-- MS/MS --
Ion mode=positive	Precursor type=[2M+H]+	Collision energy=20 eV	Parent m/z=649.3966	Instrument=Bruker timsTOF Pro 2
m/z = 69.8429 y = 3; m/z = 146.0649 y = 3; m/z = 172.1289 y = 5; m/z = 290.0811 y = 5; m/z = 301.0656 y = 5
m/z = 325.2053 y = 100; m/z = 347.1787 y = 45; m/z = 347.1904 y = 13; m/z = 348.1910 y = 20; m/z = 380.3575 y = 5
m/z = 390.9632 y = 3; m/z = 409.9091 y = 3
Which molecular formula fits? C19H24N4O
Major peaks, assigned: 325.2053 C19H25N4O+
Annotated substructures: urea; benzene ring; pyrazole
Tentative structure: C1CCc2ccccc2CCN1C(=O)Nc1cn(C)nc1C1CC1
